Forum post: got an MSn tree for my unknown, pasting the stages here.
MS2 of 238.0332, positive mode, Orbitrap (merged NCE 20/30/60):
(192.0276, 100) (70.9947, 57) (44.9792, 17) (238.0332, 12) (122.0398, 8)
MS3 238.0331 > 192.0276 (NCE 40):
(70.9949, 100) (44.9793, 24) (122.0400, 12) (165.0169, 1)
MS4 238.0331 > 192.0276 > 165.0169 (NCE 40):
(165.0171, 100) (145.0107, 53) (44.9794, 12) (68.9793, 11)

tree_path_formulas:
C11H9FNO2S+ -(CH2O2)-> C10H7FNS+ -(CHN)-> C9H6FS+
adduct: [M+H]+
formula: C11H8FNO2S
smiles: C(=O)(O)Cc1csc(-c2ccccc2F)n1
